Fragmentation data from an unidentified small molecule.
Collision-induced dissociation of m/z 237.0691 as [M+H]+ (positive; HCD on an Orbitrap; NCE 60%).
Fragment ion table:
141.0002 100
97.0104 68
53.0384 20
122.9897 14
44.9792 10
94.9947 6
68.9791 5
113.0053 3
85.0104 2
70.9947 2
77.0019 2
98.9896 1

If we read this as [M+H]+, the neutral should be 237.0691 - 1.0073 = 236.0618 Da.
5 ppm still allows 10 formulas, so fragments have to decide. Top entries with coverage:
C11H12N2O2S -0.5 ppm, 100%
C6H13ClN6S +3.1 ppm, 57%
C19H8 -3.3 ppm, 9%
Top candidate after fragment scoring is C11H12N2O2S at -0.5 ppm with RDBE 7.
My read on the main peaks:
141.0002 C6H5O2S+, loss of C5H8N2
122.9897 C6H3OS+, loss of C5H10N2O
113.0053 C5H5OS+, loss of C6H8N2O
97.0104 C5H5S+, loss of C6H8N2O2
94.9947 C5H3S+, loss of C6H10N2O2
To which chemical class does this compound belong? Thiophene carboxylic acids and derivatives
These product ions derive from Cc1cc(C)n(Cc2csc(C(=O)O)c2)n1, molecular formula C11H12N2O2S.
